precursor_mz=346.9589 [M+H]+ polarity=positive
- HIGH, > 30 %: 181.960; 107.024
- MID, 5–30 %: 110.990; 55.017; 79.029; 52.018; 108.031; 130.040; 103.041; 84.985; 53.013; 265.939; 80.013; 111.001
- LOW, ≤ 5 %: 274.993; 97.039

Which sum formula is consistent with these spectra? C13H7BrN4OS. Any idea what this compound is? 3-(2-bromophenyl)-6-(2-furyl)[1,2,4]triazolo[3,4-b][1,3,4]thiadiazole. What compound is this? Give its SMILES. Brc1ccccc1-c1nnc2sc(-c3ccco3)nn12. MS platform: Orbitrap ID-X. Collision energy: NCE 60%.
